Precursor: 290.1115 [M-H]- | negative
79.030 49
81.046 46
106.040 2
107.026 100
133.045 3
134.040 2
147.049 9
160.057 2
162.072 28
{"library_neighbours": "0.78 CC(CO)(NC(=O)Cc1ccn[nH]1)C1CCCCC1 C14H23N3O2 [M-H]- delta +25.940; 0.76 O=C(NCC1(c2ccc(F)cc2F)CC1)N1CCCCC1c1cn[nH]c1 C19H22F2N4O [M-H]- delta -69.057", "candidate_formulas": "C15H15F2N3O (+1.6 ppm), C9H17F4N3O3 (-6.3 ppm), C9H20ClF2N3O3 (+9.1 ppm); 24 CHNOPSFCl formulas within 10 ppm", "formula": "C15H15F2N3O", "fragments": "107.026 C5H3N2O-, 81.046 C4H5N2-, 79.030 C4H3N2-", "smiles": "O=C(Cc1ccn[nH]1)NCC1(c2ccc(F)cc2F)CC1", "name": "N-{[1-(2,4-difluorophenyl)cyclopropyl]methyl}-2-(1H-pyrazol-5-yl)acetamide", "instrument": "Bruker timsTOF Pro 2", "collision_energy": "40 eV", "ccs": "162.2"}
